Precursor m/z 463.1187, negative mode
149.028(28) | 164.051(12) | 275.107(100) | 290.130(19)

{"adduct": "[M+HCOO]-", "candidate_formulas": "C10H18ClF3N10O3 (+0.2 ppm), C20H20ClFN4O3 (-0.7 ppm), C21H18N6O2S (-1.7 ppm), C13H17ClF2N10O2 (+3.0 ppm), C15H29Cl2N2O5P (+3.3 ppm); 107 CHNOPSFCl formulas within 5 ppm", "formula": "C20H20ClFN4O3", "groups": "amide; methoxy; benzene ring; indole; piperidine; aryl fluoride; aryl chloride", "smiles": "COc1ccc(F)c2[nH]c(C(=O)NC3CCN(C(=O)c4cc(Cl)c[nH]4)CC3)cc12", "instrument": "Orbitrap ID-X", "collision_energy": "60% (normalized)"}
